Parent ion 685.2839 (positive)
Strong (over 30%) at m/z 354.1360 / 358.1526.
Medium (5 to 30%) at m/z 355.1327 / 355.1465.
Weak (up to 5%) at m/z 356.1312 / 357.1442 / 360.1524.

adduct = [2M+Na]+
neutral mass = 331.1467
formula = C16H21N5OS
instrument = Bruker timsTOF Pro 2
collision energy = 20 eV
ccs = 253.9
